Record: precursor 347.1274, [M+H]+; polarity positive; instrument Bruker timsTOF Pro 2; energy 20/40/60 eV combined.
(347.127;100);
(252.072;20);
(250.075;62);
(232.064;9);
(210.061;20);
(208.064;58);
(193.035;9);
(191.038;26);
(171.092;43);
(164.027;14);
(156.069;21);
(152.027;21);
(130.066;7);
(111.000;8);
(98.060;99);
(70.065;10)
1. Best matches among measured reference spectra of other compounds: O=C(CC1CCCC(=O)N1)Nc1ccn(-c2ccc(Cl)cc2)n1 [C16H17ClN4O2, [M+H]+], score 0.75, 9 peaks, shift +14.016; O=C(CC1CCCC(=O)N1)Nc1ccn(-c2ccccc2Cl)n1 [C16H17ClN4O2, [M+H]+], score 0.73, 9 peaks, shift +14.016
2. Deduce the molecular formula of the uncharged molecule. C17H19ClN4O2
3. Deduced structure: Cc1c(NC(=O)CC2CCCC(=O)N2)cnn1-c1cccc(Cl)c1
